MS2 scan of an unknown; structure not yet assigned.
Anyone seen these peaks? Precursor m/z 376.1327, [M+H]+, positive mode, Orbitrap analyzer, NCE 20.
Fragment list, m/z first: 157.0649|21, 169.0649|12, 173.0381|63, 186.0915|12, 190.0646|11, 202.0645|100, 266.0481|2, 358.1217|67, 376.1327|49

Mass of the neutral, [M+H]+ basis: 376.1327 - 1.0073 = 375.1254 Da
Elemental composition C18H21N3O4S (+0.4 ppm, RDBE 10), picked from 53 formulas within 5 ppm.
Annotated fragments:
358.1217 C18H20N3O3S+, loss of water (H2O)
202.0645 C7H12N3O2S+, loss of C11H10O2
173.0381 C6H9N2O2S+, loss of C12H13NO2
169.0649 C12H9O+, loss of C6H13N3O3S
157.0649 C11H9O+, loss of C7H13N3O3S
Structural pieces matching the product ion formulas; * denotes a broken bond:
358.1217 *C(=O)c1ccccc1C1(*)CCN(S(=O)(=O)c2c(C)nn(C)c2C)CC1
173.0381 *S(=O)(=O)c1c(C)nn(C)c1C
Best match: S(=O)(=O)(c1c(C)nn(C)c1C)N1CCC2(CC1)OC(=O)c1ccccc12 [C18H21N3O4S]
